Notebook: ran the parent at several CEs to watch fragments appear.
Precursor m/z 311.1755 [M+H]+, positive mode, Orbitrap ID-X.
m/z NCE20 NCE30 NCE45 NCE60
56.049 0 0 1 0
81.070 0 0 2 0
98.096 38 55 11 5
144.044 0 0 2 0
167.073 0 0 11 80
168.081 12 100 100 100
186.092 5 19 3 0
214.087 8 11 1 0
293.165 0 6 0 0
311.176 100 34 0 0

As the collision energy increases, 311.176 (C19H23N2O2+) gives way to 168.081 (C12H10N+) as the dominant ion.
fragments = 168.081 C12H10N+; 167.073 C12H9N+; 98.096 C6H12N+
formula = C19H22N2O2
smiles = CC1CCC(O)CN1C(=O)c1nc2ccccc2cc1C1CC1
